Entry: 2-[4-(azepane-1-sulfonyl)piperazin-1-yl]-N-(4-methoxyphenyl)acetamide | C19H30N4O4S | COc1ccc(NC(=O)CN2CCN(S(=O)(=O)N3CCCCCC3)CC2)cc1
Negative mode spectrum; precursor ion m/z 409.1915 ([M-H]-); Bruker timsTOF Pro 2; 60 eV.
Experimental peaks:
78.035:7[C5H4N-] 91.980:4[CH2NO2S-] 107.038:3 107.047:4 120.047:4[C7H6NO-] 125.073:15[C6H9N2O-] 134.025:100[C7H4NO2-] 177.070:3[C6H13N2O2S-] 217.086:2 218.090:4 232.113:4[C9H18N3O2S-]
Ion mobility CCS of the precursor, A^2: 192.7
